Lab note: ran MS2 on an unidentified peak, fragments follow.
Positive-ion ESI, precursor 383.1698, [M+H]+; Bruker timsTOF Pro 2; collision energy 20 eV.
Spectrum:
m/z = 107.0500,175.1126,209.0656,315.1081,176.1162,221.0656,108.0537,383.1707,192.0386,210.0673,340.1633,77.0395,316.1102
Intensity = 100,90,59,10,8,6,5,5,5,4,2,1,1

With [M+H]+ as the ion type, we get M = 383.1698 - 1.0073 = 382.1625.
Mass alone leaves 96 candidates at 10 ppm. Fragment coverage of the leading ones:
C13H19FN10O3 -0.1 ppm, 100%
C18H21F3N4O2 +2.3 ppm, 100%
C16H18N10O2 +2.9 ppm, 100%
C18H21F3N4O2 and C16H18N10O2 explain the fragments about equally well. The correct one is C18H21F3N4O2 (+2.3 ppm, RDBE 9).
Main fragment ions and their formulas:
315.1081 C13H14F3N4O2+, loss of C5H8
221.0656 C7H8F3N4O+, loss of C11H14O
209.0656 C6H8F3N4O+, loss of C12H14O
192.0386 C6H5F3N3O+, loss of C12H17NO
Q: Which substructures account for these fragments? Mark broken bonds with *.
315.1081 *Oc1ccccc1CNC(=O)Nc1ccn(CC(F)(F)F)n1
221.0656 *CNC(=O)Nc1ccn(CC(F)(F)F)n1
209.0656 *NC(=O)Nc1ccn(CC(F)(F)F)n1
192.0386 *C(=O)Nc1ccn(CC(F)(F)F)n1
It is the C18H21F3N4O2 compound drawn as C1CCC(Oc2ccccc2CNC(=O)Nc2ccn(CC(F)(F)F)n2)C1.
